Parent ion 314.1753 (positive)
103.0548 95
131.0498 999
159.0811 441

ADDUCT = [M+H]+
FORMULA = C19H23NO3
PRECURSOR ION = C19H24NO3+
GROUPS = carboxylic acid, amide, benzene ring, pyrrolidine
SMILES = C1C(C2CC2)C(C(=O)O)CN1C(=O)c1ccc(C2CCC2)cc1
INSTRUMENT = Bruker timsTOF Pro 2
COLLISION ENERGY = 40 eV
CCS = 180.9
